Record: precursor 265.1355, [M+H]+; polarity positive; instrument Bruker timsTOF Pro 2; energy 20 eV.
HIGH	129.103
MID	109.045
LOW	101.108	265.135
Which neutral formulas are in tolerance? C7H17FN8S (+0.5 ppm), C14H17FN2O2 (+3.1 ppm), C13H22ClFO2 (-3.8 ppm), C9H20N4O3S (+9.9 ppm); 14 CHNOPSFCl formulas within 10 ppm. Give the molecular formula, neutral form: C14H17FN2O2. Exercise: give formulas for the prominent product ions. 129.103 C6H13N2O+, 109.045 C7H6F+, 101.108 C5H13N2+. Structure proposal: CN1CCC(N(C)C(=O)Cc2cccc(F)c2)C1=O. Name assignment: 2-(3-fluorophenyl)-N-methyl-N-(1-methyl-2-oxopyrrolidin-3-yl)acetamide.
